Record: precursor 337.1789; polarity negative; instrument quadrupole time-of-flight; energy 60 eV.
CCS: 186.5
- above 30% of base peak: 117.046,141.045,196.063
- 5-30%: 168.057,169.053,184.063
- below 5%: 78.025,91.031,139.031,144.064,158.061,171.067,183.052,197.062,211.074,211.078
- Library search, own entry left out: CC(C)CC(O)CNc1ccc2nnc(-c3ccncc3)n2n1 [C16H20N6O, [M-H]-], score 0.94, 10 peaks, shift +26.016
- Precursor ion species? [M-H]-
- How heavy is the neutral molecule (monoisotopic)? 338.1855
- Which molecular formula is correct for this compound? C18H22N6O
- Key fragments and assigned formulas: 196.063 C10H6N5-; 184.063 C9H6N5-; 169.053 C9H5N4-
- Which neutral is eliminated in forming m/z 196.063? C8H15NO
- Candidate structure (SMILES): C1(CNc2ccc3nnc(-c4ccncc4)n3n2)CCCC(C)(C)O1
